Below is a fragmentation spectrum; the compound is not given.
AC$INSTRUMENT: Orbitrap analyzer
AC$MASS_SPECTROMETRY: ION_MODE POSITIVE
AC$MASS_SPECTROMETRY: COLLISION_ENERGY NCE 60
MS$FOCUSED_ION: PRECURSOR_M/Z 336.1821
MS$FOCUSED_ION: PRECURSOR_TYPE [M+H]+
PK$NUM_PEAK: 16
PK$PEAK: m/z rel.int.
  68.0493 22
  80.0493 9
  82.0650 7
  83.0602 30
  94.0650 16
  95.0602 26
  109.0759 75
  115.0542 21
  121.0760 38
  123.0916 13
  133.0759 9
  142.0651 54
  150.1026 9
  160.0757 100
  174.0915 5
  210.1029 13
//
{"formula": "C19H21N5O", "smiles": "Cc1cc(C(=O)N2CC(N)C(c3cn(C)cn3)C2)nc2ccccc12"}
